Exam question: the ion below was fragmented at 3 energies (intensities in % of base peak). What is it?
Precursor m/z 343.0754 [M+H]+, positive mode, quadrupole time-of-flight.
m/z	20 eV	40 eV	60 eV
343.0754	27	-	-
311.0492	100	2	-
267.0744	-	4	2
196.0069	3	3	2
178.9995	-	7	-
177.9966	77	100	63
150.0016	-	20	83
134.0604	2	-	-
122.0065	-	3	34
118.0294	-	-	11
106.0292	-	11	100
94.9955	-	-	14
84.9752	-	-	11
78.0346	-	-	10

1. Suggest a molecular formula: C17H14N2O4S
2. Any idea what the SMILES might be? COC(=O)c1ccccc1N(C)C(=O)c1csc(-c2ccoc2)n1
